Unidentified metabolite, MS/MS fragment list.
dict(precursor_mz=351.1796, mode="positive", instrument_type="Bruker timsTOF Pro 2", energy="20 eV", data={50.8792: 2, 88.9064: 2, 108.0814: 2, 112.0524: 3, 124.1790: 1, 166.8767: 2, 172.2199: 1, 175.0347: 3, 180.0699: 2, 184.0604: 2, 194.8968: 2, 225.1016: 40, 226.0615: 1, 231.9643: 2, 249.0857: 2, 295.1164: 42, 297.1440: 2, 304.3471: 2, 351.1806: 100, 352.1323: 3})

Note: [M+Na]+ assumed; M = 351.1796 - 22.9892 = 328.1904 Da.
30 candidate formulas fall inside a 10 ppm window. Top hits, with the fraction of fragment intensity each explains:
C18H24N4O2 +1.4 ppm, 84%
C16H29N2O3P -3.7 ppm, 83%
C17H29ClN2O2 -4.2 ppm, 80%
Coverage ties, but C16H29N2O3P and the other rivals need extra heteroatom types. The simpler C18H24N4O2 is right (+1.4 ppm; RDBE 9).
Sub-formulas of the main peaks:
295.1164 C14H16N4NaO2+, loss of butene (C4H8)
225.1016 C14H13N2O+, loss of C4H11N2NaO
Which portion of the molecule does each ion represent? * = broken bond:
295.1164 *c1noc(C(C)Nc2cccc(N3CCCC3=O)c2)n1
Record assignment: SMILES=C(C)(Nc1cccc(N2CCCC2=O)c1)c1nc(C(C)(C)C)no1; formula=C18H24N4O2
